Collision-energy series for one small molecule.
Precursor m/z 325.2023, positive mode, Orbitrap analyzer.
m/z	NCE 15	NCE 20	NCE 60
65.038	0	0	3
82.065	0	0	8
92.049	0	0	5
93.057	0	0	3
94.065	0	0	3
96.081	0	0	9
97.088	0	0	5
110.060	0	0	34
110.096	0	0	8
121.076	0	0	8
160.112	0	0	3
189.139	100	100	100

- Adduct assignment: [M+H]+
- Which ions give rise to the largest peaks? 189.139 C12H17N2+; 110.060 C6H8NO+
- Chemical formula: C19H24N4O
- Compound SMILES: c1ccc(CN2CCC(COc3ccc(C4CC4)nn3)CC2)nc1
